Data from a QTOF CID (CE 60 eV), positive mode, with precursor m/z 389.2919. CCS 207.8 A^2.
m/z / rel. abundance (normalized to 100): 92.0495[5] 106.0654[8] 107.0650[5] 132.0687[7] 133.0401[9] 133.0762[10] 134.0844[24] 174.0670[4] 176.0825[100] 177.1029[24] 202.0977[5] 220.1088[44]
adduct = [M+H]+
neutral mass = 388.2838
formula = C22H36N4O2
precursor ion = C22H37N4O2+
fragments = 220.1088 C11H14N3O2+, 177.1029 C10H13N2O+, 176.0825 C9H10N3O+, 134.0844 C8H10N2+, 133.0762 C8H9N2+
groups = urea, pyridine, morpholine
smiles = CC1CCC(C(C)C)C(CNC(=O)NCc2ccc(N3CCOCC3)nc2)C1
